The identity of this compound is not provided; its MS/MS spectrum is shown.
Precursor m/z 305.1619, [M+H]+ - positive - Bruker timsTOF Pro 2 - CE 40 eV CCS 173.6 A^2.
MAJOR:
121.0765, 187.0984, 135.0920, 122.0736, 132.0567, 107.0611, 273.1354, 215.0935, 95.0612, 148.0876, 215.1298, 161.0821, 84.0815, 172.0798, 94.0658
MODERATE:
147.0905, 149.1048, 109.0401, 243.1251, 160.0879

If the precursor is [M+H]+, then M = 305.1619 - 1.0073 = 304.1546 Da.
Of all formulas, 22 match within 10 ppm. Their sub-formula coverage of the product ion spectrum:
C12H21FN4O4 -0.2 ppm, 64%
C13H25N2O4P -1.9 ppm, 71%
C15H20N4O3 +3.6 ppm, 96%
C13H17FN8 -4.6 ppm, 76%
C9H21N8O2P +7.0 ppm, 80%
Top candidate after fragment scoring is C15H20N4O3 at +3.6 ppm with RDBE 8.
Key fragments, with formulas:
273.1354 C14H17N4O2+, loss of methanol (CH4O)
215.0935 C11H11N4O+, loss of C4H10O2
187.0984 C10H11N4+, loss of C5H10O3
135.0920 C8H11N2+, loss of C7H10N2O3
121.0765 C7H9N2+, loss of C8H12N2O3
107.0611 C6H7N2+, loss of C9H14N2O3
95.0612 C5H7N2+, loss of C10H14N2O3
Identification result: 1-[3-(methoxymethyl)-1,2-oxazole-4-carbonyl]-4-(3-methyl-1H-pyrazol-4-yl)piperidine (C15H20N4O3) with SMILES COCc1nocc1C(=O)N1CCC(c2c[nH]nc2C)CC1.
